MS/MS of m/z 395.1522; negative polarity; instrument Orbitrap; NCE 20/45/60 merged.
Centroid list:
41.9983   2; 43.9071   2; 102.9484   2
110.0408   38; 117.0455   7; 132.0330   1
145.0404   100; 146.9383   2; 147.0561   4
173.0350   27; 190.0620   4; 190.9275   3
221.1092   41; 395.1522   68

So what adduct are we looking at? [M-H]-
Top-ranked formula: C21H21FN4O3
Proposed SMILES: O=C(Nc1cccc(F)c1)C1CCN(C(=O)Cn2c(=O)[nH]c3ccccc32)CC1
